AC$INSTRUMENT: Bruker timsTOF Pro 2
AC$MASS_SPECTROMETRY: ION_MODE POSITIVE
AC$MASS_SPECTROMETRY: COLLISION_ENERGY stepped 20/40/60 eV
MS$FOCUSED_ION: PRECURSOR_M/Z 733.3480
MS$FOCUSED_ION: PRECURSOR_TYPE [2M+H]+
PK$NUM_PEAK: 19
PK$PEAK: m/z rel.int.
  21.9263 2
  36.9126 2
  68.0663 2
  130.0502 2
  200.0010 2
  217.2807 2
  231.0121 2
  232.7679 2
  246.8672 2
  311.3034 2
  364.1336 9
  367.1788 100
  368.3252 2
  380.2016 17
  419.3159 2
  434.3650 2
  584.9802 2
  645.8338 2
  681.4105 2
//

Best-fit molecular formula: C20H22N4O3. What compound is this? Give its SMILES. CC(C)c1nc(C2CCCN(C(=O)c3cc(=O)c4ccccc4[nH]3)C2)no1.
